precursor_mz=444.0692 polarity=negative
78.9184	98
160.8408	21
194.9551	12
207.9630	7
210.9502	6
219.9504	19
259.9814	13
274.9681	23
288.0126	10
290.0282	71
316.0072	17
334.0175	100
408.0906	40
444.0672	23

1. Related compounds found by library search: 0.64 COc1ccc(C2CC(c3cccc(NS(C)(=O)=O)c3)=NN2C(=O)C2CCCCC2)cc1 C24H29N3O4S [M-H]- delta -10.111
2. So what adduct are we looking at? [M+Cl]-
3. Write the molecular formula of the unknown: C18H24BrN3O3
4. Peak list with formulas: 78.9184 Br-
5. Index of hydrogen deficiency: 8
6. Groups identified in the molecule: amide; aniline nitrogen; carbamate; benzene ring; piperidine; pyrrolidine; aryl bromide
7. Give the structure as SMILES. CC(C)(C)OC(=O)N1C2CCC(C2)C1C(=O)Nc1ccc(Br)cc1N
8. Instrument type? Orbitrap ID-X, MSn scans merged into one pseudo-MS2
9. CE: stepped or merged NCE 15/20/40/60
